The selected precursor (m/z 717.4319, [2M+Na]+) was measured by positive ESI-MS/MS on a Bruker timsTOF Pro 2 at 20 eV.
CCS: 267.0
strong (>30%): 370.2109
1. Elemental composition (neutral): C19H29N3O3
